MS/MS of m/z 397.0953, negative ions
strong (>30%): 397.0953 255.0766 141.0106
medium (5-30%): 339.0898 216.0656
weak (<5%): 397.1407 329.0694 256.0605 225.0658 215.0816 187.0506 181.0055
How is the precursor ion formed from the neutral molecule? [M-H]-
What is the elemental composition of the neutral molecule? C21H19ClN2O4
Major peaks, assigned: 339.0898 C19H16ClN2O2-, 255.0766 C14H11N2O3-, 141.0106 C7H6ClO-
Number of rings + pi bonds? 13
Propose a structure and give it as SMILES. Cc1ccc(NC(=O)c2ccco2)cc1NC(=O)COc1ccc(Cl)cc1C
Which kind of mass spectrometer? Orbitrap ID-X
Collision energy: NCE 20
